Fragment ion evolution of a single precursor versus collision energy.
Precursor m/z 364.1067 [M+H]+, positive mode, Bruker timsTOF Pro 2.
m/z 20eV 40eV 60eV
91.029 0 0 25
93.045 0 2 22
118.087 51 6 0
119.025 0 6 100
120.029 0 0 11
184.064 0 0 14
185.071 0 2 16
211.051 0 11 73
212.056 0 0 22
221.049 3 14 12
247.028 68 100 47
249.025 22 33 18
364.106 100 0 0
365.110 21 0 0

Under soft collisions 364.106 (C17H19ClN3O4+) leads; under hard collisions 119.025 (C6H3N2O+) leads.
For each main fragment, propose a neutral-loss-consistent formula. 247.028 C12H8ClN2O2+, 221.049 C11H10ClN2O+, 211.051 C12H7N2O2+, 185.071 C11H9N2O+, 119.025 C6H3N2O+, 118.087 C5H12NO2+, 93.045 C5H5N2+, 91.029 C5H3N2+
Elemental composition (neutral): C17H18ClN3O4
In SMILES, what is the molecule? O=C(Nc1ccnc(Oc2ccccc2Cl)c1)N1CC(O)CC1CO
Best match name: (2S,4R)-N-[2-(2-chlorophenoxy)pyridin-4-yl]-4-hydroxy-2-(hydroxymethyl)pyrrolidine-1-carboxamide
